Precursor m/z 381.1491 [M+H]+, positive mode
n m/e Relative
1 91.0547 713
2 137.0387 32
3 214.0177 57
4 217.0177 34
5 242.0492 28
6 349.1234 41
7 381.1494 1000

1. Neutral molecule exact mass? 380.1406
2. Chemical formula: C18H24N2O5S
3. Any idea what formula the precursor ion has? C18H25N2O5S+
4. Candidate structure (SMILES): COC(=O)c1c(C)oc(C)c1S(=O)(=O)N(CCCN)Cc1ccccc1
5. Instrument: Bruker timsTOF Pro 2
6. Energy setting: 20/40/60 eV combined
